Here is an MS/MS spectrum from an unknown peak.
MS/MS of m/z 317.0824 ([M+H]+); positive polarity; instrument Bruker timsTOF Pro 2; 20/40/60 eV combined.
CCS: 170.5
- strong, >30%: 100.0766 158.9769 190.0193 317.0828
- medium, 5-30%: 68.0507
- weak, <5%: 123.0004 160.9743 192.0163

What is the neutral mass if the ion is [M+H]+? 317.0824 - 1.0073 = 316.0751 Da.
Taking C14H18Cl2N2O2 from the 76 candidates at 10 ppm (+1.9 ppm error, RDBE 6).
Product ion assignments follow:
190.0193 C8H10Cl2N+, loss of C6H9NO2
158.9769 C7H5Cl2+, loss of C7H14N2O2
123.0004 C7H4Cl+, loss of C7H15ClN2O2
100.0766 C5H10NO+, loss of C9H9Cl2NO
68.0507 C4H6N+, loss of C10H13Cl2NO2
Structural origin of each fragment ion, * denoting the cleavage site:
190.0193 *N(C)Cc1cccc(Cl)c1Cl
158.9769 *Cc1cccc(Cl)c1Cl
100.0766 *C1CC(OC)CN1
68.0507 *C1CNC(*)C1
Output: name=(2S,4S)-N-[(2,3-dichlorophenyl)methyl]-4-methoxy-N-methylpyrrolidine-2-carboxamide; formula=C14H18Cl2N2O2; smiles=COC1CNC(C(=O)N(C)Cc2cccc(Cl)c2Cl)C1
